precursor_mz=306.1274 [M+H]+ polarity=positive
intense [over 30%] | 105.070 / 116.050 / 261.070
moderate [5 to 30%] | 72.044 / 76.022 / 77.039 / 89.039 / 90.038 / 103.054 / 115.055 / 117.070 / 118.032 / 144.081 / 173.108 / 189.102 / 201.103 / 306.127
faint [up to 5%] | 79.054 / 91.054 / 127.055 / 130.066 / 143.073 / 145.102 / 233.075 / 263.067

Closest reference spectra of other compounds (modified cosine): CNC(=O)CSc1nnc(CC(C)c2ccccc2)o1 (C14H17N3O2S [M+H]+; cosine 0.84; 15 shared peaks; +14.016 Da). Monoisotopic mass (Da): 305.1198. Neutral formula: C15H19N3O2S. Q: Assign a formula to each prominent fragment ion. 261.070 C13H13N2O2S+; 118.032 C4H8NOS+; 105.070 C8H9+. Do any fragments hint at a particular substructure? 77.039 = phenyl. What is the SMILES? c1ccccc1C(C)Cc1nnc(SCC(=O)N(C)C)o1. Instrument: Bruker timsTOF Pro 2. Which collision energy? stepped 20/40/60 eV. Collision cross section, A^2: 170.2.
